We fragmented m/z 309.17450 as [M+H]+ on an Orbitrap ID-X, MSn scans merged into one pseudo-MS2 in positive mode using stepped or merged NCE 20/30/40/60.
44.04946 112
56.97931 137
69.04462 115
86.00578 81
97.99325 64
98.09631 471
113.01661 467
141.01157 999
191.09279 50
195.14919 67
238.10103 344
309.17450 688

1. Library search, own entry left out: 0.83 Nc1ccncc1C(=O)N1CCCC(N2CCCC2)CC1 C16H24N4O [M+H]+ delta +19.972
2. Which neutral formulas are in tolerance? C15H30ClO2P (+0.1 ppm), C15H24N4OS (+0.5 ppm), C16H30Cl2O (-0.5 ppm), C14H26ClFN2O2 (+1.8 ppm), C13H26FN2O3P (+2.3 ppm); 11 CHNOPSFCl formulas within 5 ppm
3. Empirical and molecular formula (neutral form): C15H24N4OS
4. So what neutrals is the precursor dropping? C4H9N (pyrrolidine) to 238.10103
5. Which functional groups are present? amide, tertiary amine, pyrrolidine, thiazole
6. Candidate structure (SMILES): CNc1ncc(C(=O)N2CCCC(N3CCCC3)CC2)s1
